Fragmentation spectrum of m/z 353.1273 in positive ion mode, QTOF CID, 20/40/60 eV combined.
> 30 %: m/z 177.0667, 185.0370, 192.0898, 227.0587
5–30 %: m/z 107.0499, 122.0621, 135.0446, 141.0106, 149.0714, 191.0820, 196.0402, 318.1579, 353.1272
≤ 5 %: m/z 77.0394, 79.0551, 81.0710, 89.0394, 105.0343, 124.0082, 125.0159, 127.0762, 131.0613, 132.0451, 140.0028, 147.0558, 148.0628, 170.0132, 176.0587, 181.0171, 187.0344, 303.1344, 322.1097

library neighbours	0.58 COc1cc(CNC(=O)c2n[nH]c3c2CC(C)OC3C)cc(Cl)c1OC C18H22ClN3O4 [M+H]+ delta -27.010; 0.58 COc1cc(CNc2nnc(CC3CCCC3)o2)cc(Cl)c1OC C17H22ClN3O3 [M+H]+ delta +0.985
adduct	[M+H]+
candidate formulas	C10H20F4N4O3S (+2.3 ppm), C14H24O8S (+2.4 ppm), C17H21ClN2O4 (+2.9 ppm), C18H19F3N2S (-5.9 ppm), C10H18ClFN8O3 (+7.3 ppm); 88 CHNOPSFCl formulas within 10 ppm
formula	C17H21ClN2O4
fragments	227.0587 C10H12ClN2O2+, 192.0898 C10H12N2O2+, 185.0370 C9H10ClO2+
smiles	COc1ccc(Cc2noc(C3CCOC(C)C3)n2)c(Cl)c1OC
name	3-[(2-chloro-3,4-dimethoxyphenyl)methyl]-5-(2-methyloxan-4-yl)-1,2,4-oxadiazole
